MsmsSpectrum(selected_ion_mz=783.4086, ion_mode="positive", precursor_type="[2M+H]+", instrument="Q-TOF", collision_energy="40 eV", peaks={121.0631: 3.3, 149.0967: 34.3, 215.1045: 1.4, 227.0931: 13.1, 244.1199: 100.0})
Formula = C22H25N5O2
Smiles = COc1ccccc1C(C)(C)NCc1nnc2n(C)c(=O)c3cc(C)ccc3n12
